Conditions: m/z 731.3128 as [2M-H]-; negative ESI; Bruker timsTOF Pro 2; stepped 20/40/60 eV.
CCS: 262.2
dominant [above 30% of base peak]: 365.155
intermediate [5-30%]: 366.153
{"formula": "C18H26N2O4S", "rdbe": "7"}
